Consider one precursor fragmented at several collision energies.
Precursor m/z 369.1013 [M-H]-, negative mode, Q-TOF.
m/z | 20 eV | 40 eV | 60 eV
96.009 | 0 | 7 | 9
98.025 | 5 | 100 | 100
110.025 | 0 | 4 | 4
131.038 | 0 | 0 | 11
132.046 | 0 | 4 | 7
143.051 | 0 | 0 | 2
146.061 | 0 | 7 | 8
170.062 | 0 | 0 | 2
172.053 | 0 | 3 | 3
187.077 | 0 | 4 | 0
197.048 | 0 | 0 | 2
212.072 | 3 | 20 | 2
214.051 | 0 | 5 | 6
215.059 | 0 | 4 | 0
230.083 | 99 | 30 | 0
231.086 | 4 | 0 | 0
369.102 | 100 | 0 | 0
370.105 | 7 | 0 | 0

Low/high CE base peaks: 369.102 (C20H18ClN2O3-) / 98.025 (C4H4NO2-).
- Label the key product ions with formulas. 230.083 C13H12NO3-; 212.072 C13H10NO2-; 98.025 C4H4NO2-
- From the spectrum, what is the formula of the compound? C20H19ClN2O3
- Enter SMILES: O=C(C1CC(=O)N(c2ccccc2Cl)C1)N1CCc2c(O)cccc2C1
